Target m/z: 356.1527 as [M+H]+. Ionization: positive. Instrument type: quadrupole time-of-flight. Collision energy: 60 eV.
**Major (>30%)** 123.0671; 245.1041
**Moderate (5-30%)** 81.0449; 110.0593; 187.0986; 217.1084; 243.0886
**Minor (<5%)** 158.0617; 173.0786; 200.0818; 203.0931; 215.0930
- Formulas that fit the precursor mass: C15H19F2N5O3 (-0.5 ppm), C11H23F5N3O2P (+1.7 ppm), C18H18FN5O2 (+2.7 ppm), C18H27ClNO2P (-3.9 ppm), C12H23ClFN5O4 (+8.9 ppm); 57 CHNOPSFCl formulas within 10 ppm
- Give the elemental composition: C18H18FN5O2
- What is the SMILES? COc1cc(Cc2cnc(N)nc2N)ccc1OCc1ccc(F)nc1
